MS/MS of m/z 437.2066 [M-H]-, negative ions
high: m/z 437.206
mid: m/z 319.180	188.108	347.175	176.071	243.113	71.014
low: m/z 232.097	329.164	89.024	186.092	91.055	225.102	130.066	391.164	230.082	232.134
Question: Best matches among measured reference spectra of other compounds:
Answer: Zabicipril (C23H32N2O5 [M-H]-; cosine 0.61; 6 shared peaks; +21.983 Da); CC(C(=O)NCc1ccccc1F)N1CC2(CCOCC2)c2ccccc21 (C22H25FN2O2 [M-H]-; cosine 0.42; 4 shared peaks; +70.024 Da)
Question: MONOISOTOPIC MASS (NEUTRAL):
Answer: 438.2155
Question: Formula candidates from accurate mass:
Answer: C20H36ClF5S (-1.7 ppm), C13H30F4N8O2S (-2.2 ppm), C25H30N2O5 (-3.6 ppm), C18H30ClF3N6O (+3.9 ppm), C31H28F2 (-4.6 ppm); 69 CHNOPSFCl formulas within 5 ppm
Question: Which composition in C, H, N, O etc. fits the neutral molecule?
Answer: C25H30N2O5
Question: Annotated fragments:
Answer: 347.175 C22H23N2O2-, 329.164 C22H21N2O-, 319.180 C21H23N2O-, 243.113 C14H15N2O2-, 232.097 C13H14NO3-, 188.108 C12H14NO-, 176.071 C10H10NO2-, 71.014 C3H3O2-
Question: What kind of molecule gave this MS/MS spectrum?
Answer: Amino acids, peptides, and analogues
Question: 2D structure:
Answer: CCOC(=O)C(CCc1ccccc1)NC(C)C(=O)N1Cc2ccccc2CC1C(=O)O
Question: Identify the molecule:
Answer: quinapril
Question: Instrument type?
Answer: Orbitrap ID-X
Question: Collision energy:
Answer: NCE 20
